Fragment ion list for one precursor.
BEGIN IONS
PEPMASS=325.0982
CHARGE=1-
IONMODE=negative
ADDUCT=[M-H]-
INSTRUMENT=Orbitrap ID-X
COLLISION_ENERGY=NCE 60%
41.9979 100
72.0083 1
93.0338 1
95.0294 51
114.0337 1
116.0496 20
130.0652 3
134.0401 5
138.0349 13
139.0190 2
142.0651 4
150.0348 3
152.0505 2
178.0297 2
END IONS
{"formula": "C18H15FN2O3", "smiles": "O=C(NC(Cc1c[nH]c2ccccc12)C(=O)O)c1ccc(F)cc1", "name": "2-[(4-fluorobenzoyl)amino]-3-(1H-indol-3-yl)propanoic acid"}
